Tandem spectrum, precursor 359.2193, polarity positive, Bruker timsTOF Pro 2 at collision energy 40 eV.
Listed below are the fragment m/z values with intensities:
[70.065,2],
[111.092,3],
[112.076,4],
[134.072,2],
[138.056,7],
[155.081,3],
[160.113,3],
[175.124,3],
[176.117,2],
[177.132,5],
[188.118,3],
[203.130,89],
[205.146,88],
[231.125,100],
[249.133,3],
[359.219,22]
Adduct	[M+H]+
Formula	C18H26N6O2
Smiles	C1CC(C(N)=O)CC1NC(=O)N1CCc2nnc(N3CCCC3)cc2C1
